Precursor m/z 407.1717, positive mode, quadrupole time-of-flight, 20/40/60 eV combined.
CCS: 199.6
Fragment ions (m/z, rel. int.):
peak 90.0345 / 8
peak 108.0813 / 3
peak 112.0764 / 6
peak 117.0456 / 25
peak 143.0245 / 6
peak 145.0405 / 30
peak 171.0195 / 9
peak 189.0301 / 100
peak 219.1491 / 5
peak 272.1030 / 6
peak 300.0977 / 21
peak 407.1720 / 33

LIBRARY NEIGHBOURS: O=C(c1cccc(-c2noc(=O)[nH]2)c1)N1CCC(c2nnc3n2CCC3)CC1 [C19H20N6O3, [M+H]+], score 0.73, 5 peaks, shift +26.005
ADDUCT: [M+H]+
CANDIDATE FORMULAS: C22H22N4O4 (+0.8 ppm), C18H29F2N2O2PS (-2.8 ppm), C14H33Cl2N4O3P (-5.7 ppm), C17H28F2N4OS2 (-7.0 ppm), C17H25ClF6N2 (+8.3 ppm); 145 CHNOPSFCl formulas within 10 ppm
FORMULA: C22H22N4O4
FRAGMENTS: 300.0977 C15H14N3O4+; 189.0301 C9H5N2O3+; 171.0195 C9H3N2O2+; 145.0405 C8H5N2O+; 117.0456 C7H5N2+
SMILES: CN(C(=O)C1CCN(C(=O)c2ccc3[nH]nc(C(=O)O)c3c2)CC1)c1ccccc1
